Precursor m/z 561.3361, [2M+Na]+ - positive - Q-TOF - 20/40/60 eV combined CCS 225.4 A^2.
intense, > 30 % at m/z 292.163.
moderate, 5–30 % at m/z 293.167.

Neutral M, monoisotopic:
269.1739
Which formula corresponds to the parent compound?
C13H23N3O3
Fragment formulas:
292.163 C13H23N3NaO3+
